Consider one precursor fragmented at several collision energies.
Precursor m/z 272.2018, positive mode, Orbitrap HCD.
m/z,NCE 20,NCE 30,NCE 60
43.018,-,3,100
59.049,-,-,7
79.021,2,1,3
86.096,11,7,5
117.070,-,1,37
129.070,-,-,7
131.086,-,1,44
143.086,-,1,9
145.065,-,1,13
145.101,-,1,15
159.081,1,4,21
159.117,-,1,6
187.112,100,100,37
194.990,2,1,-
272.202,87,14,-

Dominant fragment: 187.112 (C13H15O+) at low energy, 43.018 (C2H3O+) at high energy.
Question: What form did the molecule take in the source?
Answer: [M+H]+
Question: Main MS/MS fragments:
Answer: 187.112 C13H15O+, 159.081 C11H11O+, 145.101 C11H13+, 145.065 C10H9O+, 131.086 C10H11+, 117.070 C9H9+, 86.096 C5H12N+, 43.018 C2H3O+
Question: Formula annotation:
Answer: C18H25NO
Question: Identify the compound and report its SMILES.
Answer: CC1(CCN2CCCCC2)C(=O)CCc2ccccc21
Question: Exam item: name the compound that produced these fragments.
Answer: Nepinalone
